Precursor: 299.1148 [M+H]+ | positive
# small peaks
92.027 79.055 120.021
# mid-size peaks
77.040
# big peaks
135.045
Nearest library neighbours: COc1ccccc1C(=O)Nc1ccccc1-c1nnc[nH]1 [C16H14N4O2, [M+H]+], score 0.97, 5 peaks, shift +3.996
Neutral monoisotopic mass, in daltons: 298.1066
Q: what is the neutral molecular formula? C15H14N4O3
Major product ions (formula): 135.045 C8H7O2+, 77.040 C6H5+
Class-specific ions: 135.045 = methylenedioxybenzyl or methoxybenzoyl, 77.040 = phenyl
Calculate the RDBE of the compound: 11
So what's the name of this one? N-{[3-(furan-2-yl)-1H-1,2,4-triazol-5-yl]methyl}-2-methoxybenzamide
Predicted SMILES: COc1ccccc1C(=O)NCc1nc(-c2ccco2)n[nH]1
Instrument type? Bruker timsTOF Pro 2
Which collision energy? 40 eV
Collision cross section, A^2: 169.7
